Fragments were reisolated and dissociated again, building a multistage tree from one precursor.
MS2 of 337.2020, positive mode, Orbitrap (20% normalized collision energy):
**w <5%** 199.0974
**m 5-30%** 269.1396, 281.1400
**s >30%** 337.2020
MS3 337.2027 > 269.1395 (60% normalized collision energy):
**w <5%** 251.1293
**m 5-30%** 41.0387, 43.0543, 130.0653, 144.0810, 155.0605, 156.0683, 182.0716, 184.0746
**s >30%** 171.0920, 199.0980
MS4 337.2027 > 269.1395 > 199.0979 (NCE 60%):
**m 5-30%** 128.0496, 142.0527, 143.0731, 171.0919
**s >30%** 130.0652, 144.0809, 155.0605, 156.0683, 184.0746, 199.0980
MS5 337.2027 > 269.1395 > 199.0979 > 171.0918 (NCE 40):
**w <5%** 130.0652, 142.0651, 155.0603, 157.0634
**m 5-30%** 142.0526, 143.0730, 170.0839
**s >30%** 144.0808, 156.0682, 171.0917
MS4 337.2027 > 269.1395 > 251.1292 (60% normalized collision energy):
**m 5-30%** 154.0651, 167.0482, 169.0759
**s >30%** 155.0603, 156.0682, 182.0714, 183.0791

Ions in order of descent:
C20H25N4O+ -(C5H8)-> C15H17N4O+ -(C4H6O)-> C11H11N4+ -(N2)-> C11H11N2+
C20H25N4O+ -(C5H8)-> C15H17N4O+ -(H2O)-> C15H15N4+
Ion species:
[M+H]+
Neutral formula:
C20H24N4O
Output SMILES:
c1(C)ccc2cc(-c3noc(CCC)n3)c(NC3CCCC3)nc2c1
What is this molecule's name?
N-cyclopentyl-7-methyl-3-(5-propyl-1,2,4-oxadiazol-3-yl)quinolin-2-amine
